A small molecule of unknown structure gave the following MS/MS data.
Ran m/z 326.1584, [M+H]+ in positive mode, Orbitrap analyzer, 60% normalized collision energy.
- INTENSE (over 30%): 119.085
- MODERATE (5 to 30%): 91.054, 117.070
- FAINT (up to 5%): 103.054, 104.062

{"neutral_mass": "325.1514", "precursor_ion": "C15H19F3N5+", "fragments": "119.085 C9H11+, 117.070 C9H9+, 91.054 C7H7+", "diagnostic_ions": "91.054 = benzyl/tropylium", "formula": "C15H18F3N5", "rdbe": "8", "groups": "secondary amine, benzene ring, pyrrolidine, trifluoromethyl", "smiles": "Cc1cccc(C)c1Cn1nnc(C2(C(F)(F)F)CCCN2)n1"}
